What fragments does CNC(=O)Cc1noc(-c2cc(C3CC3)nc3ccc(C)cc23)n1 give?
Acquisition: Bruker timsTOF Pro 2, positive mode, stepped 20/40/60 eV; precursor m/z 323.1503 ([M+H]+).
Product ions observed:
intense [above 30% of base peak]	183.105 [C13H13N+],323.151 [C18H19N4O2+]
moderate [5-30%]	142.066 [C10H8N+],155.063,156.082 [C11H10N+],167.074 [C12H9N+],168.081 [C12H10N+],181.083,182.097 [C13H12N+],184.112 [C13H14N+],209.108,225.102,252.114 [C15H14N3O+],253.098,295.155 [C17H19N4O+]
faint [below 5%]	211.124
CCS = 182.7
